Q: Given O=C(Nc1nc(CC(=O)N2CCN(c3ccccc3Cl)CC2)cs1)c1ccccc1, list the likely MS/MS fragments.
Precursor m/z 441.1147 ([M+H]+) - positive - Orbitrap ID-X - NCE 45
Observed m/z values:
{245.038, 111} C12H9N2O2S+; {223.064, 32} C11H12ClN2O+; {217.043, 207} C11H9N2OS+; {197.084, 607} C10H14ClN2+; {195.069, 31} C10H12ClN2+; {154.042, 177} C8H9ClN+; {105.033, 999} C7H5O+; {95.049, 39} C6H7O+.
